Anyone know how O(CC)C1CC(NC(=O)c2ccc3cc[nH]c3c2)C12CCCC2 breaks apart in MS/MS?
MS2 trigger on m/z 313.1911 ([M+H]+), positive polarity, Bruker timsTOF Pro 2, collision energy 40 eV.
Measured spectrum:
STRONG (>30%): 116.050 / 144.045 | MEDIUM (5-30%): 79.055 | WEAK (<5%): 77.039 / 81.070 / 91.055 / 107.086 / 118.065
